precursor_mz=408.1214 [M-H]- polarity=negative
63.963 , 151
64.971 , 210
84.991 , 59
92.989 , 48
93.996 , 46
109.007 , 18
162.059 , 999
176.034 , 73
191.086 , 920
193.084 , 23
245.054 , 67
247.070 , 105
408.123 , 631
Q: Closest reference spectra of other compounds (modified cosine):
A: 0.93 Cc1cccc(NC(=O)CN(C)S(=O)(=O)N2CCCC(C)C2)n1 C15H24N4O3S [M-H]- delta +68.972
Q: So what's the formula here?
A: C16H22F3N3O4S
Q: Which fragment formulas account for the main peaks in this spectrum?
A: 247.070 C10H10F3N2O2-, 176.034 C7H5F3NO-, 162.059 C6H12NO2S-, 93.996 CH4NO2S-, 92.989 CH3NO2S-, 84.991 CF3O-, 64.971 HO2S-, 63.963 O2S-
Q: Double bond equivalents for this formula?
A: 6
Q: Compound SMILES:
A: O=C(CN(C)S(=O)(=O)N1CCC(C)CC1)Nc1ccc(OC(F)(F)F)cc1
Q: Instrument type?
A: Bruker timsTOF Pro 2
Q: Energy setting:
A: 40 eV
Q: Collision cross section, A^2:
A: 188.1
